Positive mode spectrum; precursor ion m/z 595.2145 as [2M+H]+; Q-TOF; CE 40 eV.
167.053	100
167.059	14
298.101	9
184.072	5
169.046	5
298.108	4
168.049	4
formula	C14H19NO4S
smiles	CCCc1cc(C(=O)N2CCOCC2C(=O)O)sc1C
